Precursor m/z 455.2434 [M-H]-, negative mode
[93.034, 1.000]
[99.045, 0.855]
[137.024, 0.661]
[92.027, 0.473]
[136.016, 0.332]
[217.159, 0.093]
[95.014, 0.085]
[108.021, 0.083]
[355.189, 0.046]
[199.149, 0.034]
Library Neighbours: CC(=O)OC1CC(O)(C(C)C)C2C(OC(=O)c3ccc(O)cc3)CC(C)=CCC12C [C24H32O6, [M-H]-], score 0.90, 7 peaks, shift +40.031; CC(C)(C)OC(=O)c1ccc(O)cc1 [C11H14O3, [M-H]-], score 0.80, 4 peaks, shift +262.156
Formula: C27H36O6
Fragments: 217.159 C15H21O-, 137.024 C7H5O3-, 136.016 C7H4O3-, 108.021 C6H4O2-, 99.045 C5H7O2-, 95.014 C5H3O2-, 93.034 C6H5O-, 92.027 C6H4O-
Rdbe: 10
Class: Sesquiterpenoids
Np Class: Terpenoids / Sesquiterpenoids / Daucane sesquiterpenoids
Groups: ester, phenol, alcohol, benzene ring
Smiles: Oc1ccc(C(=O)OC2CC(C)=CC(OC(=O)C(C)=CC)C3(C)CCC(O)(C(C)C)C23)cc1
Main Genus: Ferula
Instrument: Orbitrap ID-X
Collision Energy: NCE 60
